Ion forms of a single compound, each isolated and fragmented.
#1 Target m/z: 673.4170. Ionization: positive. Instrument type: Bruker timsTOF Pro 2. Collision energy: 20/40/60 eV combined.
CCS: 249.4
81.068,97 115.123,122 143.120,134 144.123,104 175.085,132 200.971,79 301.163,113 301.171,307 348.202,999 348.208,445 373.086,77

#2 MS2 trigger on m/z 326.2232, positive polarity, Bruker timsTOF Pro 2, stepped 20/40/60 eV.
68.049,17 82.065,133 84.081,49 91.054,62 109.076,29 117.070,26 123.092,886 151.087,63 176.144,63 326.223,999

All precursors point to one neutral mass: 325.2139 from 673.4170 as [2M+Na]+, 325.2159 from 326.2232 as [M+H]+.
Formula	C20H27N3O
Fragments	from the [2M+Na]+ precursor, 348.202 C20H27N3NaO+; 175.085 C8H12N2NaO+
Smiles	C1CCC(Cc2ccccc2)N(C(=O)Cc2c(C)nn(C)c2C)C1
Name	1-(2-benzylpiperidin-1-yl)-2-(1,3,5-trimethyl-1H-pyrazol-4-yl)ethan-1-one
